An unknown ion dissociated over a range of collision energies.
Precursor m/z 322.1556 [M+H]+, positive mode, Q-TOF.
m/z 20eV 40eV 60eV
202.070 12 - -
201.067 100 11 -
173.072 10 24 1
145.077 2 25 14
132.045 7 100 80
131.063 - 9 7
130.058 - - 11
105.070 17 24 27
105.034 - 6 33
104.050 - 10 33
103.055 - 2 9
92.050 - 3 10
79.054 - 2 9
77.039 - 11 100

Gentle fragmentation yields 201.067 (C11H9N2O2+) as the main ion, while stronger fragmentation makes 77.039 (C6H5+) the main ion.
Assign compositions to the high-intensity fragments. 201.067 C11H9N2O2+; 173.072 C10H9N2O+; 145.077 C9H9N2+; 132.045 C8H6NO+; 105.070 C8H9+; 105.034 C7H5O+; 104.050 C7H6N+; 92.050 C6H6N+
Based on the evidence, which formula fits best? C19H19N3O2
Candidate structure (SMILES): Cc1ccc(CNC(=O)c2ccccc2NCc2ccon2)cc1
What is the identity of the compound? N-[(4-methylphenyl)methyl]-2-{[(1,2-oxazol-3-yl)methyl]amino}benzamide
